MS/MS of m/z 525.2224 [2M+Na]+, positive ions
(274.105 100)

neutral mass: 251.1158
formula: C13H17NO4
fragments: 274.105 C13H17NNaO4+
instrument: Bruker timsTOF Pro 2
collision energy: 20/40/60 eV combined
ccs: 227.7
